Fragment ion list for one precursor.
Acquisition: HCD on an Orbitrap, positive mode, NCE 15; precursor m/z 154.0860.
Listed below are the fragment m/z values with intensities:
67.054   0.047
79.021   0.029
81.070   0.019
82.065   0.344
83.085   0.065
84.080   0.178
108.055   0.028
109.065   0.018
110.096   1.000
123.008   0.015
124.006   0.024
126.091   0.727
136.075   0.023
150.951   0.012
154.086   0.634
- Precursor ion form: [M+H]+
- What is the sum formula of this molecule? C8H11NO2
- Predicted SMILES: CCc1c(C(=O)O)ccn1C
